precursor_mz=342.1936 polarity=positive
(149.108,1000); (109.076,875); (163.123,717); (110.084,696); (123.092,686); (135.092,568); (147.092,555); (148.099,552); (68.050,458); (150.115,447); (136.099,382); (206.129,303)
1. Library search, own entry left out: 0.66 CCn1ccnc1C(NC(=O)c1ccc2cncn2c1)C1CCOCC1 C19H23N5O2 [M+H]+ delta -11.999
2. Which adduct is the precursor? [M+H]+
3. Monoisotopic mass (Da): 341.1852
4. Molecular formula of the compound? C18H23N5O2
5. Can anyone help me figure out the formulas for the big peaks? 163.123 C10H15N2+; 149.108 C9H13N2+; 109.076 C6H9N2+
6. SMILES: Cc1nc(C2CCCN(C(=O)c3cc(=O)[nH]c(C4CC4)n3)C2)[nH]c1C
7. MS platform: Bruker timsTOF Pro 2
8. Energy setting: 60 eV
9. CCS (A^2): 185.9
